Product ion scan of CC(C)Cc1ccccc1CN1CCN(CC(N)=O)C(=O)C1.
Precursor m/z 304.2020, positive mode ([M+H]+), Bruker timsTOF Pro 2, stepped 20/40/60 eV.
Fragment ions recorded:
77.0395[6]
79.0552[6]
105.0705[100]
119.0863[5]
147.1174[19]
231.1862[10]
287.1761[6]
Ion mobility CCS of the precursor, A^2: 173.4
